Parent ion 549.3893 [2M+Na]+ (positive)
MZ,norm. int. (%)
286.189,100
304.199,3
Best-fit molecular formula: C15H25N3O
Can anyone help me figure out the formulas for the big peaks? 286.189 C15H25N3NaO+
Instrument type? Bruker timsTOF Pro 2
Energy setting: 20 eV
CCS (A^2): 245.0
